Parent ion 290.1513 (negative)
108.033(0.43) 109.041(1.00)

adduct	[M-H]-
neutral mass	291.1583
formula	C15H21N3O3
fragments	109.041 C5H5N2O-, 108.033 C5H4N2O-
smiles	CCCC(=O)N1CCCCC1C(=O)Nc1cnccc1O
instrument	Bruker timsTOF Pro 2
collision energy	60 eV
ccs	170.6
